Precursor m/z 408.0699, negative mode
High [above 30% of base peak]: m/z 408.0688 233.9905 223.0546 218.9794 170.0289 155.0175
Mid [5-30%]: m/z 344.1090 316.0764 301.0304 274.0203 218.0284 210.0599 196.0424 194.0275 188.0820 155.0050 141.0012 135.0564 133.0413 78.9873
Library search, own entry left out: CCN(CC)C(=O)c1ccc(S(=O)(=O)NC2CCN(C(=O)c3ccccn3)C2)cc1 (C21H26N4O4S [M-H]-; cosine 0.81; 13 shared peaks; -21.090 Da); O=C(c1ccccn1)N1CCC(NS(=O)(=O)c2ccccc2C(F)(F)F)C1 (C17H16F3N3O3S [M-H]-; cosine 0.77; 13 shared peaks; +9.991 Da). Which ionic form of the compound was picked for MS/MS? [M-H]-. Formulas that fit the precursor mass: C17H19N3O5S2 (+1.4 ppm), C16H22F2NO3PS2 (+6.1 ppm), C10H24N3O8PS2 (+7.2 ppm); 205 CHNOPSFCl formulas within 10 ppm. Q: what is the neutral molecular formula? C17H19N3O5S2. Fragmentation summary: 316.0764 C15H14N3O3S-; 233.9905 C7H8NO4S2-; 223.0546 C10H11N2O2S-; 218.9794 C7H7O4S2-; 170.0289 C7H8NO2S-; 155.0175 C7H7O2S-; 155.0050 C6H5NO2S-; 135.0564 C7H7N2O-. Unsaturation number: 10. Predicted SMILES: CS(=O)(=O)c1cccc(S(=O)(=O)NC2CCN(C(=O)c3ccccn3)C2)c1. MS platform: Bruker timsTOF Pro 2. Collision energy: 40 eV. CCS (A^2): 191.3.
